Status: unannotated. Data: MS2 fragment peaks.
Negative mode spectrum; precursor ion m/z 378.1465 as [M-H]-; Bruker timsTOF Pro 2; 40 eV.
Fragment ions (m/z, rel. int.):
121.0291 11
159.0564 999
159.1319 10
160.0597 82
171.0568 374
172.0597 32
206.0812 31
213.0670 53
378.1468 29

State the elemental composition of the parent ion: C21H20N3O4-. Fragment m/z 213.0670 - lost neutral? C9H11NO2. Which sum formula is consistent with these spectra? C21H21N3O4. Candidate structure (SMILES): CC(NC(=O)CCCc1nc2ccccc2c(=O)[nH]1)c1ccc2c(c1)OCO2.
